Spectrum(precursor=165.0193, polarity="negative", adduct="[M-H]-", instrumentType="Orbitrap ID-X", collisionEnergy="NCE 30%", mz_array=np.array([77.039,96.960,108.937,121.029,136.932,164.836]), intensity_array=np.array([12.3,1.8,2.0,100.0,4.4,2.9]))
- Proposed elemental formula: C8H6O4
- Resolved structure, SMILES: O=C(O)c1ccc(C(=O)O)cc1
- Record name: Terephthalic acid
